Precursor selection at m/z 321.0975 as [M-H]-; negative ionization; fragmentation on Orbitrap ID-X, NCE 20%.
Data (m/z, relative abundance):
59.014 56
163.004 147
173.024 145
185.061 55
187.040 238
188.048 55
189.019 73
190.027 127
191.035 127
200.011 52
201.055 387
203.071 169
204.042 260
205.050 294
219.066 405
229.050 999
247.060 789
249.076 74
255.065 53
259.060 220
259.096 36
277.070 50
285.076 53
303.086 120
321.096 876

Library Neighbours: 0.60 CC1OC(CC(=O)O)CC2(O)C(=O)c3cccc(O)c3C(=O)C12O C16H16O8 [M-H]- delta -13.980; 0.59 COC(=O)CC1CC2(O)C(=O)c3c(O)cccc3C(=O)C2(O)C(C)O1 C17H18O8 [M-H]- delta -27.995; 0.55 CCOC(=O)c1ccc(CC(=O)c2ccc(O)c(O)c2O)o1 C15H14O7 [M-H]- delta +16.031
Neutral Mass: 322.1053
Formula: C16H18O7
Fragments: 259.060 C14H11O5-; 247.060 C13H11O5-; 229.050 C13H9O4-; 219.066 C12H11O4-; 205.050 C11H9O4-; 204.042 C11H8O4-; 201.055 C12H9O3-; 187.040 C11H7O3-
Class: Organoheterocyclic compounds > Naphthopyrans > Naphthopyranones
Np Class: Polyketides > Naphthalenes > Naphthoquinones
Groups: ketone; phenol; alcohol; benzene ring
Smiles: CC1OC(CCO)CC2(O)C(=O)c3cccc(O)c3C(=O)C12O
Reported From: Streptomyces hebeiensis
